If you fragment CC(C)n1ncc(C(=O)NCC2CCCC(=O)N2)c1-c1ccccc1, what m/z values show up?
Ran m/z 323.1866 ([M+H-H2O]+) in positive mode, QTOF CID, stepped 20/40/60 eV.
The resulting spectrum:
80.048 / 2; 84.083 / 4; 98.060 / 3; 112.073 / 5; 170.072 / 16; 196.112 / 4; 211.095 / 4; 223.098 / 3; 224.106 / 10; 225.118 / 2; 253.147 / 5; 281.140 / 37; 323.187 / 100
Collision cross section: 177.3
